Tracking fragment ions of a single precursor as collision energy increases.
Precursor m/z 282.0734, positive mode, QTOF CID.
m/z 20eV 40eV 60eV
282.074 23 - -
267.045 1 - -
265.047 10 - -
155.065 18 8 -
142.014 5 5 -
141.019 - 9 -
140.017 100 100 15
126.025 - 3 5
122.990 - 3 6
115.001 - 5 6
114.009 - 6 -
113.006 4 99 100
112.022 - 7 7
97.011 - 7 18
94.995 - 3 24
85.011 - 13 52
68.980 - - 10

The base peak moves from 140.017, C6H6NOS+, at the lowest energy to 113.006, C5H5OS+, at the highest.
Adduct: [M+H]+
Fragments: 155.065 C7H11N2S+, 140.017 C6H6NOS+, 113.006 C5H5OS+, 97.011 C5H5S+, 94.995 C5H3S+, 85.011 C4H5S+
Formula: C12H15N3OS2
Smiles: C(C)Cc1cnc(NCc2cc(C(N)=O)cs2)s1
Name: 5-{[(5-propyl-1,3-thiazol-2-yl)amino]methyl}thiophene-3-carboxamide
